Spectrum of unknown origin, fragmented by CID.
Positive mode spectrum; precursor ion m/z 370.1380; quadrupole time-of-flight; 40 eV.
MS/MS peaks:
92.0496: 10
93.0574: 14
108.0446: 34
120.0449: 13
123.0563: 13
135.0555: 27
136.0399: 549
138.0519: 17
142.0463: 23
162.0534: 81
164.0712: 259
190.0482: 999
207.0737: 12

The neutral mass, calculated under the [M+H]+ assumption, is 370.1380 - 1.0073 = 369.1307 Da.
Accurate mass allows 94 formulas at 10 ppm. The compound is C17H18F3N3O3 (+1.9 ppm, 9 rings plus double bonds).
Major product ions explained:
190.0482 C8H7F3NO+, loss of C9H12N2O2
162.0534 C7H7F3N+, loss of C10H12N2O3
108.0446 C6H6NO+, loss of C11H13F3N2O2
The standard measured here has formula C17H18F3N3O3 and structure CCOc1nc(C)ccc1C(=O)NCc1ccc(OCC(F)(F)F)nc1.
